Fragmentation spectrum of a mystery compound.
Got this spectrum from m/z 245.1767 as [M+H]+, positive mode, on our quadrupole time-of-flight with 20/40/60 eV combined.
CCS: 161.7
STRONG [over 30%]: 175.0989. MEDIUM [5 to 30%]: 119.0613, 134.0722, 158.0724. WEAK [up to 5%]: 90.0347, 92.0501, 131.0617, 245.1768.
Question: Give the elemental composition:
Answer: C14H20N4
Question: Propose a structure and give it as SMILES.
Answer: CCC(CC)Nc1cccc(-c2ncn(C)n2)c1
